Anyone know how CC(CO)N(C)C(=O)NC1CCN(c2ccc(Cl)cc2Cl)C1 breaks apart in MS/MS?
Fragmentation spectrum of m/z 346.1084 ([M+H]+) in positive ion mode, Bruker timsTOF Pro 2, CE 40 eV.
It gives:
88.0765|4 C4H10NO+ / 90.0927|8 C4H12NO+ / 116.0718|3 C5H10NO2+ / 151.0187|2 / 164.0274|3 C9H7ClN+ / 171.9723|24 C7H4Cl2N+ / 173.9883|8 C7H6Cl2N+ / 178.0429|2 C10H9ClN+ / 179.0496|3 / 185.9880|2 C8H6Cl2N+ / 212.0041|11 C10H8Cl2N+ / 214.0192|100 C10H10Cl2N+ / 228.9937|5 C9H7Cl2N2O+ / 257.0253|38 C11H11Cl2N2O+
CCS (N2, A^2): 179.5
